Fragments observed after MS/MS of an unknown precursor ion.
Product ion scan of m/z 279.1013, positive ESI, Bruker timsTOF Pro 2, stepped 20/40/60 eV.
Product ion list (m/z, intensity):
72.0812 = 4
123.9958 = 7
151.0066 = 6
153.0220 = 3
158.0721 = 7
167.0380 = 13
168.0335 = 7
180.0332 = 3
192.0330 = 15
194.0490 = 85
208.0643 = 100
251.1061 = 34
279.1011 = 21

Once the [M+H]+ adduct is accounted for, M = 279.1013 - 1.0073 = 278.0940 Da.
Taking C13H15ClN4O from the 34 candidates at 10 ppm (+2.1 ppm error, RDBE 8).
Here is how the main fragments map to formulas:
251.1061 C12H16ClN4+, loss of carbon monoxide (CO)
208.0643 C10H11ClN3+, loss of C3H5NO
194.0490 C9H9ClN3+, loss of C4H7NO
192.0330 C9H7ClN3+, loss of C4H9NO
167.0380 C8H8ClN2+, loss of C5H8N2O
158.0721 C9H8N3+, loss of C4H8ClNO
123.9958 C6H3ClN+, loss of C7H13N3O
Each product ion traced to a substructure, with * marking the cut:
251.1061 *CN(CCN(*)CC)c1nc(C)c(C#N)cc1Cl
208.0643 *CCN(C*)c1nc(C)c(C#N)cc1Cl
123.9958 *c1cc(Cl)c(*)nc1C
The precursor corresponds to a C13H15ClN4O species with structure CCN1CCN(c2nc(C)c(C#N)cc2Cl)CC1=O.
